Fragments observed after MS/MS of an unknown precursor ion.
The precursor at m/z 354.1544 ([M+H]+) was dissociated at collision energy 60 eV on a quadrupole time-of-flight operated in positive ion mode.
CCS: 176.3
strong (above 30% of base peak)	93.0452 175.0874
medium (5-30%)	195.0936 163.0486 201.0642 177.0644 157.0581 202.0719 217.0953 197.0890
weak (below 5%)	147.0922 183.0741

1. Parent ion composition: C16H19F3N5O+
2. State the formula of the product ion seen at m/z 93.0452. C5H5N2+
3. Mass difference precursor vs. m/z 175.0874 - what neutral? C6H8F3N3
4. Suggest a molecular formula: C16H18F3N5O
5. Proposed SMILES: Cc1cnc(C(=O)N2CCCC(c3nc(C(F)(F)F)cn3C)C2)cn1
